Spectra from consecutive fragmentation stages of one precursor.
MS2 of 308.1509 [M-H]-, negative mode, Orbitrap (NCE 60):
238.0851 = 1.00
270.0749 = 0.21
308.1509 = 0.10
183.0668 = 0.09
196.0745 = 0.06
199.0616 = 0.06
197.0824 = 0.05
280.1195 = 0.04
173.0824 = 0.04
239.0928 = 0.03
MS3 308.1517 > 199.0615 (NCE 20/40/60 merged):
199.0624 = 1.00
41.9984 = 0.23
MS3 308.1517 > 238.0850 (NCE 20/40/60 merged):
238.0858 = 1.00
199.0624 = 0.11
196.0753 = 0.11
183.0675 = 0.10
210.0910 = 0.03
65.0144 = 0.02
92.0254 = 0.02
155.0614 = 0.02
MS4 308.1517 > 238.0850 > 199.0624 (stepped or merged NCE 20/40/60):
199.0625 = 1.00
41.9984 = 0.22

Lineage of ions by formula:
C17H18N5O- -(C7H11N)-> C10H7N4O-
C17H18N5O- -(C4H8N)-> C13H10N4O- -(C3H3)-> C10H7N4O-
What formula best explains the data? C17H19N5O. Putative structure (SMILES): c1ccc(C)cc1-c1nc2nc(CN3CCCC3)cc(=O)n2[nH]1. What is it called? 2-(3-METHYLPHENYL)-5-[(PYRROLIDIN-1-YL)METHYL]-4H,7H-[1,2,4]TRIAZOLO[1,5-A]PYRIMIDIN-7-ONE.
